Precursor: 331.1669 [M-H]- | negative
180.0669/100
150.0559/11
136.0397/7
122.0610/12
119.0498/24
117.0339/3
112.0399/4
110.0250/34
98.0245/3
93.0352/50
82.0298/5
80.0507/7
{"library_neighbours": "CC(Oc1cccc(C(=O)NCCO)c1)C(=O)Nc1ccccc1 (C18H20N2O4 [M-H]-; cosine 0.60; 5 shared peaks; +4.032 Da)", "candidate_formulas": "C18H24N2O4 (+1.7 ppm), C12H26F2N2O6 (-5.2 ppm), C8H23ClF2N10 (-6.6 ppm), C18H27ClF2O (+7.0 ppm), C16H23F3N2O2 (+9.1 ppm); 35 CHNOPSFCl formulas within 10 ppm", "formula": "C18H24N2O4", "rdbe": "8", "smiles": "CN(C)C(=O)C1CC2OCCC2N1C(=O)CCc1ccccc1O", "instrument": "Bruker timsTOF Pro 2", "collision_energy": "60 eV", "ccs": "175.3"}
